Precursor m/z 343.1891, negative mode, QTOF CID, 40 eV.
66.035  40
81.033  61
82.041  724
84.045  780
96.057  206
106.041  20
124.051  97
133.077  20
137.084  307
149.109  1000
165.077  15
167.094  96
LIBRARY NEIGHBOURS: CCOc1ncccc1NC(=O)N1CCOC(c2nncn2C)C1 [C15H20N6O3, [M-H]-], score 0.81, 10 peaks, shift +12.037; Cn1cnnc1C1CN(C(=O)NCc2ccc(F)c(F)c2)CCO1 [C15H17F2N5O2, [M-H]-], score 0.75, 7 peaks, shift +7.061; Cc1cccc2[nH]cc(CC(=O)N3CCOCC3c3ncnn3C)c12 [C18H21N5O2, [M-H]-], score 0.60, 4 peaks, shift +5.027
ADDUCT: [M-H]-
CANDIDATE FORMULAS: C17H24N6O2 (+0.9 ppm), C11H30Cl2N8 (-2.0 ppm), C15H29N4O3P (-3.9 ppm), C11H26F2N6O4 (-5.8 ppm), C18H33O2PS (+7.2 ppm); 37 CHNOPSFCl formulas within 10 ppm
FORMULA: C17H24N6O2
FRAGMENTS: 149.109 C9H13N2-; 137.084 C6H9N4-; 96.057 C4H6N3-; 84.045 C4H6NO-; 82.041 C3H4N3-
GROUPS: urea, pyridine, morpholine
SMILES: Cn1cnnc1C1CN(C(=O)Nc2ccc(C(C)(C)C)nc2)CCO1
